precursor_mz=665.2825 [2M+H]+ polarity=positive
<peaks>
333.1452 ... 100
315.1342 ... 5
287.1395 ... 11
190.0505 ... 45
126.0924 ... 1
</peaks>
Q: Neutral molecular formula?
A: C17H20N2O5
Q: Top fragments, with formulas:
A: 333.1452 C17H21N2O5+, 287.1395 C16H19N2O3+, 190.0505 C10H8NO3+
Q: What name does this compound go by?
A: 3-methyl-1-(2-methyl-3-oxo-3,4-dihydro-2H-1,4-benzoxazine-8-carbonyl)piperidine-3-carboxylic acid
Q: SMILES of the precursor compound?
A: CC1Oc2c(cccc2C(=O)N2CCCC(C)(C(=O)O)C2)NC1=O
Q: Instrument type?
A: Bruker timsTOF Pro 2
Q: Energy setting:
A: stepped 20/40/60 eV
Q: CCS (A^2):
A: 231.7
